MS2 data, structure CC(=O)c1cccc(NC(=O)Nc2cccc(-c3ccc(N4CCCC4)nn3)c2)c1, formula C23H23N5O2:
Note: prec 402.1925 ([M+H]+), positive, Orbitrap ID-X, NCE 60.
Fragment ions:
mz,intensity
70.0650,12
79.0290,2
155.0602,9
156.0680,5
171.0552,5
172.0869,3
181.0395,4
198.0660,42
225.0770,14
241.1445,13
265.1079,4
267.1236,100
